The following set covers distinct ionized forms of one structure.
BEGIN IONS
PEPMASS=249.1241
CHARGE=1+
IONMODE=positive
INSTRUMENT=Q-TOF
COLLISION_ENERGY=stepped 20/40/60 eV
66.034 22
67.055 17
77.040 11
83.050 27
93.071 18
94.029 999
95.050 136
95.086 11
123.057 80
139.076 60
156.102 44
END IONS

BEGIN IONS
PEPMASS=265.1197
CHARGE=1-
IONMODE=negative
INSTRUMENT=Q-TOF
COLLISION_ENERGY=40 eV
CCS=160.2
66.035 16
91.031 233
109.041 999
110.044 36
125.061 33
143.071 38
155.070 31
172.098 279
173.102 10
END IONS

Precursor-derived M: 266.1274 from 249.1241 as [M+H-H2O]+, 266.1270 from 265.1197 as [M-H]-.
Chemical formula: C13H18N2O4. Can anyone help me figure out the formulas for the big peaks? from the [M+H-H2O]+ precursor, 156.102 C8H14NO2+, 139.076 C8H11O2+, 123.057 C6H7N2O+, 95.050 C6H7O+, 94.029 C5H4NO+. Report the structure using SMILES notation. O=C(NCC(C(=O)O)C1CCOCC1)c1ccc[nH]1.
